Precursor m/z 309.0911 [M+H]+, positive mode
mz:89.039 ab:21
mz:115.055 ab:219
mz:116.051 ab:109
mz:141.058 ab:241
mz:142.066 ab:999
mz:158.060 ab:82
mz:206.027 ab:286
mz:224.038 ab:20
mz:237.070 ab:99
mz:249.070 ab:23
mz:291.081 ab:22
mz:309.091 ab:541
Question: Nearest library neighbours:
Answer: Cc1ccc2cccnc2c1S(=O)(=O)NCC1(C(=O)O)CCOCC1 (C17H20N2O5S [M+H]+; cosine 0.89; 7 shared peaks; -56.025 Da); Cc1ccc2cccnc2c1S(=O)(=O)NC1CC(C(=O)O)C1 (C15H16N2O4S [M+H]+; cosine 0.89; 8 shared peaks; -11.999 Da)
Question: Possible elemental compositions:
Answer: C14H16N2O4S (+2.4 ppm), C7H11ClF2N10 (+4.4 ppm), C13H19F2O2PS (+8.7 ppm); 62 CHNOPSFCl formulas within 10 ppm
Question: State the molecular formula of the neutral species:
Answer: C14H16N2O4S
Question: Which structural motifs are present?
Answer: carboxylic acid; sulfonamide; benzene ring; pyridine
Question: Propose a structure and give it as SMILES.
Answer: Cc1ccc2cccnc2c1S(=O)(=O)N(C)CCC(=O)O
Question: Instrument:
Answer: Bruker timsTOF Pro 2
Question: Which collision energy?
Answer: 20/40/60 eV combined
Question: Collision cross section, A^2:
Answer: 160.8
